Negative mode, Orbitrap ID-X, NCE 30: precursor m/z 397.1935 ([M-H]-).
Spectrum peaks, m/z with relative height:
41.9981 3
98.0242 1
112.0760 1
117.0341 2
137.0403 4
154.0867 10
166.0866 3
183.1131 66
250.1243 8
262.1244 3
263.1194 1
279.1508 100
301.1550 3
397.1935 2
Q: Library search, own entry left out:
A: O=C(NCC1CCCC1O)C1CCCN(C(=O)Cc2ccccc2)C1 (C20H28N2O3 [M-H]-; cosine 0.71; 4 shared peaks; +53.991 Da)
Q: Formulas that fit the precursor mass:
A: C23H27FN2O3 (+0.5 ppm), C16H33ClFN4O2P (-1.5 ppm), C11H27F5N8S (+2.1 ppm), C15H34N4O4S2 (-3.4 ppm), C18H36ClFN2S2 (+3.8 ppm); 40 CHNOPSFCl formulas within 5 ppm
Q: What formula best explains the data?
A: C23H27FN2O3
Q: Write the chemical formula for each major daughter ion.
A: 250.1243 C14H17FNO2-, 183.1131 C9H15N2O2-, 154.0867 C8H12NO2-
Q: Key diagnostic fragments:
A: 41.9981 = cyanate
Q: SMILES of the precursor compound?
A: CC(O)(CNC(=O)C1CCCN(C(=O)Cc2ccccc2)C1)c1ccc(F)cc1
